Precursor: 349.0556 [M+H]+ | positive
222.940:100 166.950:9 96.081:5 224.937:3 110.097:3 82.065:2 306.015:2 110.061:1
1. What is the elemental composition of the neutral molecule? C16H17BrN2O2
2. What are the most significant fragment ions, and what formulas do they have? 222.940 C9H4BrO2+; 166.950 C7H4Br+; 96.081 C6H10N+
3. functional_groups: amide; tertiary amine; benzene ring; pyrrolidine; furan; aryl bromide
4. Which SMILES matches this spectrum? CN1CC2(CCN(C(=O)c3cc4cccc(Br)c4o3)C2)C1
5. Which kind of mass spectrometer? Bruker timsTOF Pro 2
6. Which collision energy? 40 eV
7. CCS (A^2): 181.1
